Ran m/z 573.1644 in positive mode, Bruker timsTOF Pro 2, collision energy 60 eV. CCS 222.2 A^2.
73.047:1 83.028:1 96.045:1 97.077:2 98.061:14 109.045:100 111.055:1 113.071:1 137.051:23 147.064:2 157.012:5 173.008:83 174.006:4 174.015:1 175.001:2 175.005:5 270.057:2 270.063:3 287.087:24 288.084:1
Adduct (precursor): [2M+H]+
State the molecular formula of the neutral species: C12H15FN2O3S
Proposed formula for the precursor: C24H31F2N4O6S2+
Putative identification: 4-fluoro-3-methyl-N-(6-oxopiperidin-3-yl)benzene-1-sulfonamide
Translate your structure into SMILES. Cc1cc(S(=O)(=O)NC2CCC(=O)NC2)ccc1F
